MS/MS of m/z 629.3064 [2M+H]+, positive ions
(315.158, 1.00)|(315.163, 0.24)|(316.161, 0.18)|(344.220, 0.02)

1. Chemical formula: C15H18N6O2
2. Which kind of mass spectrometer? Bruker timsTOF Pro 2
3. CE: 20 eV
4. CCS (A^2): 234.2
